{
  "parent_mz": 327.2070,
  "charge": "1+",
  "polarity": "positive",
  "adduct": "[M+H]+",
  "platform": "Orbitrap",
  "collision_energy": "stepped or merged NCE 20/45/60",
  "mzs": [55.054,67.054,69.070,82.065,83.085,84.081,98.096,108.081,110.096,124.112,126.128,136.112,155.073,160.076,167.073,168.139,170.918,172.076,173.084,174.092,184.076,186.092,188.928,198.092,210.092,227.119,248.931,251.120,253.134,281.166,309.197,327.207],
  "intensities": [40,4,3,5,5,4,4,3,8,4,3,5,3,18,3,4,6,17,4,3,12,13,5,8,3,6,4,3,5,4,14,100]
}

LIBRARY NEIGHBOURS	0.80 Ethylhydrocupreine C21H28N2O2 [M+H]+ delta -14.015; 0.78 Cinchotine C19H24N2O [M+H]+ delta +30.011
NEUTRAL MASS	326.1994
FORMULA	C20H26N2O2
FRAGMENTS	309.197 C20H25N2O+; 198.092 C13H12NO+; 186.092 C12H12NO+; 184.076 C12H10NO+; 172.076 C11H10NO+; 160.076 C10H10NO+; 110.096 C7H12N+; 55.054 C4H7+
NP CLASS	Alkaloids; Tryptophan alkaloids
SMILES	CCC1CN2CCC1CC2C(O)c1ccnc2ccc(OC)cc12
MAIN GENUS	Cinchona
